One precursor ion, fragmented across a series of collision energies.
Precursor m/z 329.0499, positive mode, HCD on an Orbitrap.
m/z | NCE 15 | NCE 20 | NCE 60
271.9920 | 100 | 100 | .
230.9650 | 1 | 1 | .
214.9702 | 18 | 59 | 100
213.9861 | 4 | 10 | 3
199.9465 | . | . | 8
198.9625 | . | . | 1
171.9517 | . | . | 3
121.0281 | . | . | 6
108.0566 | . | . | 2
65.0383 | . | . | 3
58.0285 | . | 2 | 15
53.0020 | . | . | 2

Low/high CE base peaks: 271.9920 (C10H11BrNO3+) / 214.9702 (C8H8BrO2+).
- Precursor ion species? [M+H]+
- What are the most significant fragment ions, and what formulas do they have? 271.9920 C10H11BrNO3+, 214.9702 C8H8BrO2+, 213.9861 C8H9BrNO+, 58.0285 C2H4NO+
- So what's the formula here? C13H17BrN2O3
- Proposed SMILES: COc1cc(CNC2CC2)cc(Br)c1OCC(N)=O
- Which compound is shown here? 2-{2-bromo-4-[(cyclopropylamino)methyl]-6-methoxyphenoxy}acetamide
